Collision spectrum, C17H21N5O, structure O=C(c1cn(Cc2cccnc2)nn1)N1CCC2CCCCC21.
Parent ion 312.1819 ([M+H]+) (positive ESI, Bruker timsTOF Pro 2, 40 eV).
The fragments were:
92.050 (100, C6H6N+), 109.102 (8, C8H13+), 119.061 (10), 124.113 (14, C8H14N+), 131.061 (7), 159.056 (8), 161.072 (12), 187.062 (9, C9H7N4O+)
Collision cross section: 177.4
